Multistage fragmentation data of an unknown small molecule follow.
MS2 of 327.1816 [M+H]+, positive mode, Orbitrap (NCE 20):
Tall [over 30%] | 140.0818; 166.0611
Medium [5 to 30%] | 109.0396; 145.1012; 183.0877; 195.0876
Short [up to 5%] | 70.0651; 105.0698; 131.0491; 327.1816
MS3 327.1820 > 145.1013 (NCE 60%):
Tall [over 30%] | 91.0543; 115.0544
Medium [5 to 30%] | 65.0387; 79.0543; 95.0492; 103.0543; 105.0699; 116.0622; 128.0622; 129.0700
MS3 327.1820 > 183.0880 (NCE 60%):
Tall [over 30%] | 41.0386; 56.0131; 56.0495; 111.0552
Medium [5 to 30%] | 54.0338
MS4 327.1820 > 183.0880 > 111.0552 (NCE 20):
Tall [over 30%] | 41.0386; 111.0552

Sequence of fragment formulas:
C18H23N4O2+ -(C7H10N4O2)-> C11H13+
C18H23N4O2+ -(C11H12)-> C7H11N4O2+ -(C2H4N2O)-> C5H7N2O+
Which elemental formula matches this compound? C18H22N4O2
Annotation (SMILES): c1(C2N(C(=O)NCc3nc(C4CC4)no3)CC2(C)C)ccccc1
